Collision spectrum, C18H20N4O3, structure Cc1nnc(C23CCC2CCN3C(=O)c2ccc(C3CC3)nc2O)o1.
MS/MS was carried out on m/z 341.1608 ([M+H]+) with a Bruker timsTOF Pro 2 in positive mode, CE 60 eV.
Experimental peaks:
DOMINANT:
77.040 [C6H5+]; 79.055 [C6H7+]; 106.066 [C7H8N+]; 162.056 [C9H8NO2+]
INTERMEDIATE:
89.039; 96.081 [C6H10N+]; 116.050 [C8H6N+]; 134.061 [C8H8NO+]
Ion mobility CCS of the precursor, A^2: 181.1
